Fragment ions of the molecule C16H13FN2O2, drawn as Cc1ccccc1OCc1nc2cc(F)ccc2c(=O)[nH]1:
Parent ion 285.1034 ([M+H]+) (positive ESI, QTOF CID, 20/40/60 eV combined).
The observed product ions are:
msms = {178.054: 100, 285.104: 64, 138.035: 39, 137.027: 11, 110.040: 10, 150.059: 8, 147.036: 7, 177.046: 7, 110.016: 7, 149.051: 6, 148.024: 6, 121.065: 5}
CCS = 164.6
